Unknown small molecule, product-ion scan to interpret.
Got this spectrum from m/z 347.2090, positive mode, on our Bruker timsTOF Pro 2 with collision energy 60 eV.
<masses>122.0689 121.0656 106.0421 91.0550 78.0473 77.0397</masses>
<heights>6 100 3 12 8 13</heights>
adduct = [M+H]+
diagnostic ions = 121.0656 = methoxybenzyl, 91.0550 = benzyl/tropylium, 77.0397 = phenyl
formula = C18H26N4O3
groups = amide; methoxy; tertiary amine; urea; benzene ring
smiles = COc1ccc(CN2CCCN(C(=O)C3(NC(N)=O)CC3)CC2)cc1
